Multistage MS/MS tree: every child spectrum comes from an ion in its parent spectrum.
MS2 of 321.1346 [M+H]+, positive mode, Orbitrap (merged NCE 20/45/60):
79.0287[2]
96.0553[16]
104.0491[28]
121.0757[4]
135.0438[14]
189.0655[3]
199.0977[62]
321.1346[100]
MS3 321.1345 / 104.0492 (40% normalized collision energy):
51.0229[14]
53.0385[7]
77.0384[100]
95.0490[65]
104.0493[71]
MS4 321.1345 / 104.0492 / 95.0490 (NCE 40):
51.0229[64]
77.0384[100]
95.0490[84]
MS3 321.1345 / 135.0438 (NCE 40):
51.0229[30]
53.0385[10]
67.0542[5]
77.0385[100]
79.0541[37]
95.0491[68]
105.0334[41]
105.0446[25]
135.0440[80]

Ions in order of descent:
C18H17N4O2+, minus C10H10N4 gives C8H7O2+
Based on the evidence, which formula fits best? C18H16N4O2
Candidate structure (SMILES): O1COc2ccc(Cc3c(N)nc(-c4ccccc4)nc3N)cc21
Compound: 6-amino-5-(1,3-benzodioxol-5-ylmethyl)-2-phenyl-4-pyrimidinylamine
